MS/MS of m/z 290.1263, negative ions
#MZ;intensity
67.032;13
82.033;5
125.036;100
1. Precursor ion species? [M-H]-
2. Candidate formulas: C13H17N5O3 (+1.5 ppm), C8H20F3N5OS (-1.7 ppm), C7H19F2N5O5 (-6.4 ppm), C11H14FN9 (-7.0 ppm), C13H17F4N3 (-7.8 ppm); 17 CHNOPSFCl formulas within 10 ppm
3. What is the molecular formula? C13H17N5O3
4. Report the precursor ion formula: C13H16N5O3-
5. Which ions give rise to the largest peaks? 125.036 C5H5N2O2-; 67.032 C3H3N2-
6. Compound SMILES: CC(Cn1cccn1)NC(=O)Cn1ccc(=O)n(C)c1=O
7. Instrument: Bruker timsTOF Pro 2
8. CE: 60 eV
9. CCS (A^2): 168.3
